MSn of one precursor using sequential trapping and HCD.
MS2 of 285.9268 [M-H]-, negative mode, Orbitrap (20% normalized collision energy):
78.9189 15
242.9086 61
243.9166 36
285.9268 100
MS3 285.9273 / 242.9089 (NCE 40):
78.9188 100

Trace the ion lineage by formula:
C10H6BrClNO2-, minus C2H3O gives C8H3BrClNO-
Question: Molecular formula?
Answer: C10H7BrClNO2
Question: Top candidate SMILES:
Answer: CC(=O)Oc1c[nH]c2ccc(Br)c(Cl)c12
Question: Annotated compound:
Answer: 5-Bromo-4-chloro-3-indolyl acetate
